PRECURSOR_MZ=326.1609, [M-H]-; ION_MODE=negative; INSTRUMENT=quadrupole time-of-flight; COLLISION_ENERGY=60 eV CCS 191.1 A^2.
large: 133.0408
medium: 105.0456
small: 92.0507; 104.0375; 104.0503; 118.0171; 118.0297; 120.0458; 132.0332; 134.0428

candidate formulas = C17H21N5O2 (-4.1 ppm), C14H30FNO2S2 (-6.2 ppm), C14H24F3NO4 (+7.4 ppm); 28 CHNOPSFCl formulas within 10 ppm
formula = C17H21N5O2
smiles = Cc1ccn(CC(=O)Nc2cc(C(C)(C)C)nn2C)c(=O)c1C#N
